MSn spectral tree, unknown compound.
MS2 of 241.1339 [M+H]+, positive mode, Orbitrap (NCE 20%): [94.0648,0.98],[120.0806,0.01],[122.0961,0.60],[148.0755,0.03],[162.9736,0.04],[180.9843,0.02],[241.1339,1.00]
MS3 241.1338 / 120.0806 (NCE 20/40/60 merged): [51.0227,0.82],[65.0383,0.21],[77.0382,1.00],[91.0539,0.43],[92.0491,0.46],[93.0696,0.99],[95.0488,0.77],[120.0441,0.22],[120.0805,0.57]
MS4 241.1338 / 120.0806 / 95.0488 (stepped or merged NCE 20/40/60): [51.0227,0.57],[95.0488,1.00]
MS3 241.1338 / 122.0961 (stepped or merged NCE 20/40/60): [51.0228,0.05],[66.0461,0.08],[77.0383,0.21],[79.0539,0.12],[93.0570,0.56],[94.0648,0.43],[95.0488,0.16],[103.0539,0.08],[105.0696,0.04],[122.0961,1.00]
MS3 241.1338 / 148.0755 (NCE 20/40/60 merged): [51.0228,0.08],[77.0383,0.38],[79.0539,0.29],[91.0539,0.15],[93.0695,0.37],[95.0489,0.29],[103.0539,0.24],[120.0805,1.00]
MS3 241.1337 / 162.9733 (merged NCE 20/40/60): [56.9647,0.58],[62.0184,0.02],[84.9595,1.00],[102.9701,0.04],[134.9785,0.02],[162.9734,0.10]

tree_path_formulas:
C15H17N2O+, minus C7H7NO gives C8H10N+
C15H17N2O+, minus C7H5NO gives C8H12N+
C15H17N2O+, minus C6H7N gives C9H10NO+
formula	C15H16N2O
smiles	CCc1ccc(NC(=O)Nc2ccccc2)cc1
name	INH14
